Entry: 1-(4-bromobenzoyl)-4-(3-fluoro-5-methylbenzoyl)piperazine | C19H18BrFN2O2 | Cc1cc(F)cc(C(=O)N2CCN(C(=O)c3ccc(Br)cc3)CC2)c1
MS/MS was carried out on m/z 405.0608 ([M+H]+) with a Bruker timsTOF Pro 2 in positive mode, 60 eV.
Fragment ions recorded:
#peak_mz,RelativeIntensity
75.024,3
76.032,4
83.030,13
109.046,90
137.040,40
154.950,100
172.960,3
182.947,67
